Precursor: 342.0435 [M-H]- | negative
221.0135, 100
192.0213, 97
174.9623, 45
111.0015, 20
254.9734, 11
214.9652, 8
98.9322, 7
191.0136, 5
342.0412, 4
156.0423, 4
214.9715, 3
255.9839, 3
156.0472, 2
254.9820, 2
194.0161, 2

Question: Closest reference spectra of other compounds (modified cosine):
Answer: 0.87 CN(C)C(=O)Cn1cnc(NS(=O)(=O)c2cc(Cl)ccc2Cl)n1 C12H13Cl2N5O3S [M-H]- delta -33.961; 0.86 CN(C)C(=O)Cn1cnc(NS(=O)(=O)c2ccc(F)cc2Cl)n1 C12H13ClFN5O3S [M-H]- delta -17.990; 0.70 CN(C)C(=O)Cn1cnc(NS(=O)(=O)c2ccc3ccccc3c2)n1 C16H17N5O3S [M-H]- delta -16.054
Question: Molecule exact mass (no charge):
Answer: 343.0506
Question: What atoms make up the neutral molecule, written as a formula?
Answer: C12H14ClN5O3S
Question: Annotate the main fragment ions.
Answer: 221.0135 C8H5N4O2S-, 174.9623 C6H4ClO2S-, 111.0015 C6H4Cl-
Question: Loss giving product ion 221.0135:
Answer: C4H8ClNO
Question: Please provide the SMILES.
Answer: CN(C)C(=O)Cn1cnc(NS(=O)(=O)c2ccccc2Cl)n1
Question: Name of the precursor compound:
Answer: 2-[3-(2-chlorobenzenesulfonamido)-1H-1,2,4-triazol-1-yl]-N,N-dimethylacetamide
Question: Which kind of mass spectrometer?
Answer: Bruker timsTOF Pro 2
Question: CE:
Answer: 40 eV
Question: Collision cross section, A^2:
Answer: 173.5
